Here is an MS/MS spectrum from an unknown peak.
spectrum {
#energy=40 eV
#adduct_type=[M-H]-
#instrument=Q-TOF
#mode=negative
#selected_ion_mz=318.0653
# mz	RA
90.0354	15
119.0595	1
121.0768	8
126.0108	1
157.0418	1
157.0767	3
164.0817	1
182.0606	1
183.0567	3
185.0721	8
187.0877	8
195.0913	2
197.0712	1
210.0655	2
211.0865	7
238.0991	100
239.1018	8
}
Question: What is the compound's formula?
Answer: C15H14ClN3O3
Question: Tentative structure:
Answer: O=C(O)c1cc(Cl)cc(NC(=O)c2n[nH]c3c2CCCC3)c1
Question: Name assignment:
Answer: 3-chloro-5-(4,5,6,7-tetrahydro-1H-indazole-3-amido)benzoic acid
